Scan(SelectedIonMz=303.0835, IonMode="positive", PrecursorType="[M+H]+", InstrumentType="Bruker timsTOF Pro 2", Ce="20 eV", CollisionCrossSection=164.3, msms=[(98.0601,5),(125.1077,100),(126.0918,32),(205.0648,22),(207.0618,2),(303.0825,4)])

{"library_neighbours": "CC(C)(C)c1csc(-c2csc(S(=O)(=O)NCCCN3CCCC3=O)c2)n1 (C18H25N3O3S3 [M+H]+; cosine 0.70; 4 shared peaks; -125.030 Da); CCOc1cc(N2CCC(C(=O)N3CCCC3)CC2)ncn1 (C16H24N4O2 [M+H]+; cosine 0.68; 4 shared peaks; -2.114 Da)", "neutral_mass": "302.0759", "candidate_formulas": "C12H18N2O3S2 (+1.1 ppm), C14H13F3O4 (-1.2 ppm), C11H15ClN4O4 (-6.5 ppm); 59 CHNOPSFCl formulas within 10 ppm", "formula": "C12H18N2O3S2", "groups": "lactam; sulfonamide; thiophene", "smiles": "Cc1ccc(S(=O)(=O)NCCCN2CCCC2=O)s1"}
